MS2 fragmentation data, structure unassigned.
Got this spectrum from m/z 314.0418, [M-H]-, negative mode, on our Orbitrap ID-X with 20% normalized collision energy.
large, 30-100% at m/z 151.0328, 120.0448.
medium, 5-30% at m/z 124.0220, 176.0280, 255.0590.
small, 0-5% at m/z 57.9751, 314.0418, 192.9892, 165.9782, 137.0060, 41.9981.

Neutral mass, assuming [M-H]-: 314.0418 + 1.0073 = 315.0491 Da.
36 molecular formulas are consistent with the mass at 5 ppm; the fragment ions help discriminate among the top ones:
C13H15FNO3PS -1.1 ppm, 99%
C14H15ClFNO2S -1.7 ppm, 99%
C15H13N3OS2 -2.9 ppm, 100%
Unlike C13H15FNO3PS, C15H13N3OS2 can explain m/z 165.9782, namely as C7H4NS2-.
Fragment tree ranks C15H13N3OS2 first (-2.9 ppm, RDBE 11).
Subformula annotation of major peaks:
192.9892 C8H5N2S2-, loss of C7H7NO
151.0328 C7H7N2S-, loss of C8H5NOS
124.0220 C6H6NS-, loss of C9H6N2OS
120.0448 C7H6NO-, loss of C8H6N2S2
57.9751 CNS-, loss of C14H12N2OS
Cleaved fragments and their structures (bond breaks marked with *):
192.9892 *C(=S)Nc1sc(C)c(C)c1C#N
151.0328 *Nc1sc(C)c(C)c1C#N
124.0220 *Nc1sc(C)c(C)c1*
120.0448 *NC(=O)c1ccccc1
Spectrum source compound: Cc1sc(NC(=S)NC(=O)c2ccccc2)c(C#N)c1C, C15H13N3OS2.
